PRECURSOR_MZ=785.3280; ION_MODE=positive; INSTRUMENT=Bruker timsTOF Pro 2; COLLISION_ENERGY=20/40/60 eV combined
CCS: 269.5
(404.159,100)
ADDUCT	[2M+Na]+
NEUTRAL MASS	381.1689
FORMULA	C21H23N3O4
PRECURSOR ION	C42H46N6NaO8+
FRAGMENTS	404.159 C21H23N3NaO4+
